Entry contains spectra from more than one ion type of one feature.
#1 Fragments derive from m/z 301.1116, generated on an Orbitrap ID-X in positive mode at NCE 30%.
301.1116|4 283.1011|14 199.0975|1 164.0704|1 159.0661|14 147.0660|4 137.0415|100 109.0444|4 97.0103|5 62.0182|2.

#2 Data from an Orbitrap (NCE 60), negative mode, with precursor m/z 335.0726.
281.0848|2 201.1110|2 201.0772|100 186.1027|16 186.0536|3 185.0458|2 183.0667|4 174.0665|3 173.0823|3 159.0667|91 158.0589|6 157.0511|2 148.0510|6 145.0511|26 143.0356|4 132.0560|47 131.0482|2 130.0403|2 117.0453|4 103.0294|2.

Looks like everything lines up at 300.1043 from 301.1116 as [M+H]+; 300.1032 from 335.0726 as [M+Cl]- neutral.
{"formula": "C15H16N4OS", "fragments": "from the [M+Cl]- precursor, 201.0772 C10H9N4O-; 186.1027 C11H12N3-; 159.0667 C8H7N4-; 145.0511 C7H5N4-; 132.0560 C7H6N3-", "smiles": "CC(O)(CNc1ncnc2cnccc12)Cc1ccsc1"}
